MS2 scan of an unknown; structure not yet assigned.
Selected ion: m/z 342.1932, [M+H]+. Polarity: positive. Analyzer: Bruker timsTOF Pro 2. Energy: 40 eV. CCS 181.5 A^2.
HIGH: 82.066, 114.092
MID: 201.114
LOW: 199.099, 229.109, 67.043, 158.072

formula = C18H23N5O2
smiles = COC1CC(C(=O)N2CCn3c(nnc3-c3ccccc3)C2)N(C)C1
